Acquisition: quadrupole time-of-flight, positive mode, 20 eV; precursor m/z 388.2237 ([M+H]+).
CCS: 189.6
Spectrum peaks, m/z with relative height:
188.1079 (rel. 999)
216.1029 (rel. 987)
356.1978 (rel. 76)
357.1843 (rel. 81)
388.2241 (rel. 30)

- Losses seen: CH5N (methylamine) to 357.1843
- Which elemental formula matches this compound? C21H29N3O4
- Predicted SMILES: CC(C)C(C(=O)N1CCCC1(COC)C(=O)NC)N1Cc2ccccc2C1=O
